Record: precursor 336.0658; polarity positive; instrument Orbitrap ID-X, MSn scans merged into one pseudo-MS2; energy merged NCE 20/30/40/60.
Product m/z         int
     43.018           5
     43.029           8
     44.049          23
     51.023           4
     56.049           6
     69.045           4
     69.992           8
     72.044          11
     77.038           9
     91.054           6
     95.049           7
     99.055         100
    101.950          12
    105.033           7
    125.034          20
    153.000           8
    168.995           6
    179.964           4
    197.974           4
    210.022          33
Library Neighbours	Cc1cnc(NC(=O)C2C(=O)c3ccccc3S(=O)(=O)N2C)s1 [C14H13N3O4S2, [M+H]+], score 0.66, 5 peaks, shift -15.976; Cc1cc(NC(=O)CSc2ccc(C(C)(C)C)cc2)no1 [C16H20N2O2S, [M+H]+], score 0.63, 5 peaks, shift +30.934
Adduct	[M+H]+
Candidate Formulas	C14H11ClFN5O2 (0.0 ppm), C10H20F2NO3PS2 (-1.5 ppm), C11H15Cl2F4N3 (+1.8 ppm), C14H13N3O5S (+2.8 ppm), C17H10ClN5O (+3.4 ppm); 47 CHNOPSFCl formulas within 5 ppm
Formula	C14H13N3O5S
Diagnostic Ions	77.038 = phenyl
Class	Organoheterocyclic compounds > Benzothiazines
Smiles	Cc1cc(NC(=O)C2=C(O)c3ccccc3S(=O)(=O)N2C)no1
Name	isoxicam
